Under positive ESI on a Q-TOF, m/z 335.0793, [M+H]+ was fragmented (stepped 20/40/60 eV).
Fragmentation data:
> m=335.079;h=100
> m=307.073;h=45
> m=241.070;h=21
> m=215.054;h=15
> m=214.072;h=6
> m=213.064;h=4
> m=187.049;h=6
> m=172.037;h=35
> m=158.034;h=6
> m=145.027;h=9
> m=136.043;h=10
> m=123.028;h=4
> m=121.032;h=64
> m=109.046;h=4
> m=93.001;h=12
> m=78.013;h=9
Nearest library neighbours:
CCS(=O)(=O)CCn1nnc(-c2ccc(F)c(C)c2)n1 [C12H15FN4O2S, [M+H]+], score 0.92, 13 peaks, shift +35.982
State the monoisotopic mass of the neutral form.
334.0711
Provide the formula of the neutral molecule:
C12H13F3N4O2S
Proposed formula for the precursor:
C12H14F3N4O2S+
How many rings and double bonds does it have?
7
functional_groups:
sulfone, benzene ring, trifluoromethyl
Annotation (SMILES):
CCS(=O)(=O)CCn1nnc(-c2cccc(C(F)(F)F)c2)n1
